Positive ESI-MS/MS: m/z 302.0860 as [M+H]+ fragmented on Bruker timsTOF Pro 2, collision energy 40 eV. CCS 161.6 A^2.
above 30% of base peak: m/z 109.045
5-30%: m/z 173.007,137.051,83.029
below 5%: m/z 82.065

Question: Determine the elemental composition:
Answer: C13H16FNO4S
Question: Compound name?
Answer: 1-(4-fluoro-3-methylbenzenesulfonyl)-3-methylpyrrolidine-3-carboxylic acid
Question: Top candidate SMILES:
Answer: Cc1cc(S(=O)(=O)N2CCC(C)(C(=O)O)C2)ccc1F
